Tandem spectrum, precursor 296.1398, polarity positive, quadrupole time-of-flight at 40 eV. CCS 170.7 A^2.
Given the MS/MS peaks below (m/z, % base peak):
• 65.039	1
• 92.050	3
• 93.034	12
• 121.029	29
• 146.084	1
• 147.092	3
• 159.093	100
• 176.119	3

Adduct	[M+H]+
Neutral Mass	295.1321
Precursor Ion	C17H18N3O2+
Fragments	159.093 C10H11N2+, 121.029 C7H5O2+, 93.034 C6H5O+
Formula	C17H17N3O2
Smiles	Cc1cccn2cc(CCNC(=O)c3cccc(O)c3)nc12
